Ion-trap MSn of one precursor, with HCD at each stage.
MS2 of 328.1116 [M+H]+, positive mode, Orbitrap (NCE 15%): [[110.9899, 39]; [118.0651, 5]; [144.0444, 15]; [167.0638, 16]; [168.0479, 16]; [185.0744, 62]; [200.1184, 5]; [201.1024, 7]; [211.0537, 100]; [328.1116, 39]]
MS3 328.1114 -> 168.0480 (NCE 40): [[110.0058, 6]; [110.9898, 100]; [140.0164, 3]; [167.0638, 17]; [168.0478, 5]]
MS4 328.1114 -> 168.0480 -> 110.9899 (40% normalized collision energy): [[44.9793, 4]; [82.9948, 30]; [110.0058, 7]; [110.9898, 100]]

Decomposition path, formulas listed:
C17H18N3O2S+ -(C9H8N2O)-> C8H10NOS+ -(C3H7N)-> C5H3OS+
- Formula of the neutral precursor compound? C17H17N3O2S
- What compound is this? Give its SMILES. c12ccccc1cc(C(=O)NCCCNC(=O)c1cccs1)[nH]2
- Which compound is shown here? N-{3-[(thiophen-2-ylcarbonyl)amino]propyl}-1H-indole-2-carboxamide
